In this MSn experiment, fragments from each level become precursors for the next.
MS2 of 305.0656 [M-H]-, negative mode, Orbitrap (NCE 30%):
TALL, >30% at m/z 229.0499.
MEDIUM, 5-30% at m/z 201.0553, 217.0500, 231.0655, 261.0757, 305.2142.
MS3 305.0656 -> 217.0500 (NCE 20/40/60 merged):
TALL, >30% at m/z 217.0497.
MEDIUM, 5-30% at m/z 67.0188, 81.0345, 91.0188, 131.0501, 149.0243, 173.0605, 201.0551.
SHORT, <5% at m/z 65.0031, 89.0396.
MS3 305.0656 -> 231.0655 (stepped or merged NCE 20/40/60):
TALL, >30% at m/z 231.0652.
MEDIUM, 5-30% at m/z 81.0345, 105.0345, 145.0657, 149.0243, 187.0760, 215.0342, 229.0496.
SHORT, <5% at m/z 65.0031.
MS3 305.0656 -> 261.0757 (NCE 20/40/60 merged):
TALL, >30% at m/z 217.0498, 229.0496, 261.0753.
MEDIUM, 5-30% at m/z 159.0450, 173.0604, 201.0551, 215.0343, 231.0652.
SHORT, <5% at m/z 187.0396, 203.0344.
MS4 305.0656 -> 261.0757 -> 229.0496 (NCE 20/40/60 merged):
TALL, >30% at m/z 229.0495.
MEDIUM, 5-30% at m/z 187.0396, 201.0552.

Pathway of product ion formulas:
C15H13O7- -(C3H4O3)-> C12H9O4-
C15H13O7- -(C2H2O3)-> C13H11O4-
C15H13O7- -(CO2)-> C14H13O5- -(CH4O)-> C13H9O4-
{"formula": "C15H14O7", "class": "Isocoumarins and derivatives", "smiles": "COC(C=Cc1c(O)cc2cc(C)oc(=O)c2c1O)C(=O)O"}
